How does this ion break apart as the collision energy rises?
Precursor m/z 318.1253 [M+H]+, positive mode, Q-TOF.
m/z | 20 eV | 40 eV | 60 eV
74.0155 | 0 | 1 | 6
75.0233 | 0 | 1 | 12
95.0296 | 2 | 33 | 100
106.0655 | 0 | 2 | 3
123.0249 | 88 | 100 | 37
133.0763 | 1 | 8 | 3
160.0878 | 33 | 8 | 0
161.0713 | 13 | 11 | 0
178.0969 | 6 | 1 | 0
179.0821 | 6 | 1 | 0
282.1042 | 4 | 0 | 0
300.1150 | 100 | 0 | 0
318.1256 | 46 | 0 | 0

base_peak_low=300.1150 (C16H15FN3O2+); base_peak_high=95.0296 (C6H4F+)
{"fragments": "300.1150 C16H15FN3O2+; 161.0713 C9H9N2O+; 123.0249 C7H4FO+; 95.0296 C6H4F+; 75.0233 C6H3+", "formula": "C16H16FN3O3", "smiles": "O=C(O)c1cn[nH]c1C1CCCCN1C(=O)c1cccc(F)c1", "name": "5-[1-(3-fluorobenzoyl)piperidin-2-yl]-1H-pyrazole-4-carboxylic acid"}
